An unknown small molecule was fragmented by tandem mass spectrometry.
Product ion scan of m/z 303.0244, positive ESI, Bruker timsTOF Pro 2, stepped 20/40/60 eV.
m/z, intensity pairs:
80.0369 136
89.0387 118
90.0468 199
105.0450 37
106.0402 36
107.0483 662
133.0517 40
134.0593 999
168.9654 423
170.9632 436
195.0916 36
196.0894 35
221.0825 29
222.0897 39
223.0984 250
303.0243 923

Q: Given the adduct [M+H]+, what is the neutral mass? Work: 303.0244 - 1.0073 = 302.0171 Da.
Allowing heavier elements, C13H11BrN4 fits at +1.4 ppm (RDBE 10).
Reading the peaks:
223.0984 C13H11N4+, loss of hydrogen bromide (BrH)
222.0897 C13H10N4+, loss of BrH2
168.9654 C7H6Br+, loss of C6H6N4
134.0593 C6H6N4+, loss of C7H6Br
133.0517 C6H5N4+, loss of C7H7Br
90.0468 C7H6+, loss of C6H6BrN4
89.0387 C7H5+, loss of C6H7BrN4
Candidate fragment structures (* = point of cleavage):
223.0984 *c1ccccc1CNc1cnc2[nH]ncc2c1
222.0897 *c1ccccc1CNc1cnc2[nH]ncc2c1
168.9654 *Cc1ccccc1Br
134.0593 *Nc1cnc2[nH]ncc2c1
We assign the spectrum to N-[(2-bromophenyl)methyl]-1H-pyrazolo[3,4-b]pyridin-5-amine, formula C13H11BrN4, SMILES Brc1ccccc1CNc1cnc2[nH]ncc2c1.
